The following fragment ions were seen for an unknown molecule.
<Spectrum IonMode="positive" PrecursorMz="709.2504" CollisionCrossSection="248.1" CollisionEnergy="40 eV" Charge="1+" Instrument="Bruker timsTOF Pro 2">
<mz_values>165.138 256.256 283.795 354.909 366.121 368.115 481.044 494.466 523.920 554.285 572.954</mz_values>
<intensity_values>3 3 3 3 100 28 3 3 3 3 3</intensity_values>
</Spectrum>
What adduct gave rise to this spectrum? [2M+Na]+
Neutral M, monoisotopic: 343.1299
Which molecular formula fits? C15H22ClN3O4
Unsaturation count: 6
Molecular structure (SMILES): C1COCCC1N(CCC(=O)O)C(=O)Cn1nc(C)c(Cl)c1C
